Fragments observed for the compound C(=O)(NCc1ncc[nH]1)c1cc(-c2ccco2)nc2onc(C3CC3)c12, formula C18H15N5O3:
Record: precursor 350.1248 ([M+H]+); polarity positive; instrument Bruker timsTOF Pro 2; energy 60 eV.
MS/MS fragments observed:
    77.0388,20
    81.0454,42
    91.0418,100
    92.0257,11
    95.0604,10
    96.0446,47
    114.0341,6
    115.0549,12
    119.0366,50
    120.0444,19
    121.0399,7
    142.0656,8
    168.0666,10
    169.0770,12
